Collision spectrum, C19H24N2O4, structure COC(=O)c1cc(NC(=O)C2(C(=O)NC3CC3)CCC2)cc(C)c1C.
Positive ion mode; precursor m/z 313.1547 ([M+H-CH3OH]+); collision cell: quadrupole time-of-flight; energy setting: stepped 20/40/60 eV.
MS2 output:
strong (>30%): 146.0610 174.0556 313.1554
medium (5-30%): 77.0389 91.0548 103.0548 116.0498 117.0570 118.0648 128.0503 138.0550 228.0655 256.0984
weak (<5%): 84.0445 110.0230 120.0792 172.0767 175.0631 214.0898 230.1204
